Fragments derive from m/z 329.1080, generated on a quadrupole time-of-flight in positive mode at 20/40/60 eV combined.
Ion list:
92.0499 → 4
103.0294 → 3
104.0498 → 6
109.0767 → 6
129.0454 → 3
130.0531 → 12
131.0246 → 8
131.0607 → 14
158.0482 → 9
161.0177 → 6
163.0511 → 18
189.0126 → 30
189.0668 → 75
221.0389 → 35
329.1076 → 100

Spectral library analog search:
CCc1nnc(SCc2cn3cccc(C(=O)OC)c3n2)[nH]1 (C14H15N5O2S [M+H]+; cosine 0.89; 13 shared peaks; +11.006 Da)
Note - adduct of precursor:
[M+H]+
Calculate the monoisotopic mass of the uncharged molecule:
328.0994
What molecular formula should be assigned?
C16H16N4O2S
MS2 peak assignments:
221.0389 C10H9N2O2S+; 189.0668 C10H9N2O2+; 189.0126 C9H5N2OS+
From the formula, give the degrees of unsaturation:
11
Which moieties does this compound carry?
ester, methoxy, thioether, pyridine, imidazole
Which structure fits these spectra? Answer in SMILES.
COC(=O)c1cccn2cc(CSc3nccn3C3CC3)nc12
